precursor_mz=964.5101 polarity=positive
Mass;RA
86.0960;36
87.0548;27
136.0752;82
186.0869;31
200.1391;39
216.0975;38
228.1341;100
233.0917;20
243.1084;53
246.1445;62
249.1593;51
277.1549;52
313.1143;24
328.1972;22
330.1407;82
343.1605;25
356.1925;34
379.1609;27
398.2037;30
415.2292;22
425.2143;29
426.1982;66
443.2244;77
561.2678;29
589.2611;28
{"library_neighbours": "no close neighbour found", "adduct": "[M+H]+", "formula": "C43H69N11O14", "fragments": "246.1445 C10H20N3O4+, 228.1341 C10H18N3O3+, 136.0752 C8H10NO+", "smiles": "CC(C)CC(NC(=O)C(CC(N)=O)NC(=O)C(CC(C)C)NC(=O)C(CC(N)=O)NC(=O)C(C)NC(=O)CNC(=O)C(CO)NC(=O)C(CC(C)C)NC(=O)C(N)Cc1ccc(O)cc1)C(=O)O", "name": "Carcinoembryonic Antigen CEA", "instrument": "Orbitrap ID-X", "collision_energy": "30% (normalized)"}
